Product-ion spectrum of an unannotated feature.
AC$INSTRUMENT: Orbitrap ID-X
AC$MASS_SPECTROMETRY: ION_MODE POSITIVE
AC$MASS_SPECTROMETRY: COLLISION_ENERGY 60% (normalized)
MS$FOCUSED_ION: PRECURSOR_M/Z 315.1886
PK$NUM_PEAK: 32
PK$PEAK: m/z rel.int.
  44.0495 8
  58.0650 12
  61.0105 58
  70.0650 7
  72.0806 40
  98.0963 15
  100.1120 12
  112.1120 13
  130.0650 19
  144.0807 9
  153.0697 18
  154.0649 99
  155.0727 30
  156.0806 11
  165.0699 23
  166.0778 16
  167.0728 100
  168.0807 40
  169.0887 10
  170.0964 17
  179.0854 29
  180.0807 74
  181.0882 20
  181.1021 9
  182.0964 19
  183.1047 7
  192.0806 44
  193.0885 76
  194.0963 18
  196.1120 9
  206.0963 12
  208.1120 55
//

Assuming [M+H]+, subtracting the adduct gives 315.1886 - 1.0073 = 314.1813 Da for the neutral.
Candidate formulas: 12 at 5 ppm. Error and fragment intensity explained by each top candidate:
C9H24F2N8S +0.2 ppm, 53%
C19H26N2S -1.1 ppm, 92%
C16H24F2N2O2 +2.4 ppm, 13%
C16H27FN2OS -4.7 ppm, 19%
The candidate C19H26N2S wins on explained fragment intensity; error -1.1 ppm, RDBE 8.
Subformula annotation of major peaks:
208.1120 C15H14N+, loss of C4H13NS
193.0885 C14H11N+, loss of C5H16NS
192.0806 C14H10N+, loss of C5H17NS
180.0807 C13H10N+, loss of C6H17NS
167.0728 C12H9N+, loss of C7H18NS
154.0649 C11H8N+, loss of C8H19NS
61.0105 C2H5S+, loss of C17H22N2
For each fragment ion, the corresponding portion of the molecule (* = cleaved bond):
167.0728 *CC1c2cccc3[nH]cc(c23)CC1*
154.0649 *C1Cc2c[nH]c3cccc(c23)C1*
The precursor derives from pergolide (C19H26N2S), SMILES CCCN1CC(CSC)CC2c3cccc4[nH]cc(c34)CC21.
Class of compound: Indoloquinolines
